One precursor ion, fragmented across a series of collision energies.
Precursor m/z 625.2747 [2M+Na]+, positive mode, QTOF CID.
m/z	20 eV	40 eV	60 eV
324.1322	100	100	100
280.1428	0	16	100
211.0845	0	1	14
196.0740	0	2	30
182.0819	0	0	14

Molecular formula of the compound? C16H19N3O3
Give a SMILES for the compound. C1(=O)C(n2nc(CCC)oc2=O)CCCN1c1ccccc1
